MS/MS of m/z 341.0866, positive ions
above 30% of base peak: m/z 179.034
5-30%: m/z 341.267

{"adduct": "[M+H]+", "formula": "C15H16O9", "class": "Coumarins and derivatives", "np_class": "Shikimates and Phenylpropanoids > Coumarins", "groups": "phenol, alcohol, glycoside, benzene ring", "name": "Cichoriin", "smiles": "O=c1ccc2cc(O)c(OC3OC(CO)C(O)C(O)C3O)cc2o1", "instrument": "Orbitrap ID-X", "collision_energy": "NCE 20"}
